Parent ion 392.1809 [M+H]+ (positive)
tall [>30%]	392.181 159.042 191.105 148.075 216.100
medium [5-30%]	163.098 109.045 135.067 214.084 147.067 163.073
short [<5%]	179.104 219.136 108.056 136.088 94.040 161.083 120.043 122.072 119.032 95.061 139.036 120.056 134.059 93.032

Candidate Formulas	C13H26FN9S2 (-0.1 ppm), C18H20F3N7 (+1.0 ppm), C17H30FN3O2S2 (-7.0 ppm); 99 CHNOPSFCl formulas within 10 ppm
Formula	C18H20F3N7
Fragments	216.100 C11H13F3N+, 214.084 C11H11F3N+, 159.042 C8H6F3+, 109.045 C7H6F+
Smiles	Cn1nnc2c(N3CCCN(Cc4ccc(C(F)(F)F)cc4)CC3)ncnc21
Name	1-{3-methyl-3H-[1,2,3]triazolo[4,5-d]pyrimidin-7-yl}-4-{[4-(trifluoromethyl)phenyl]methyl}-1,4-diazepane
Instrument	Bruker timsTOF Pro 2
Collision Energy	20/40/60 eV combined
Ccs	183.6
